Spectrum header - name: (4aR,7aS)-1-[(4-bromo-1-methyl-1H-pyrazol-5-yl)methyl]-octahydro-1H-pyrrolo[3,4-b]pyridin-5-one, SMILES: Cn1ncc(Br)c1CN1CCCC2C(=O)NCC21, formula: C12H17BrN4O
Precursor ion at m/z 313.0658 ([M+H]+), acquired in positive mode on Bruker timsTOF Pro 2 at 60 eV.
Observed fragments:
93.0454 14
94.0534 4
104.9341 3
118.9495 3
131.9452 7
132.9527 3
145.9601 3
172.9715 100
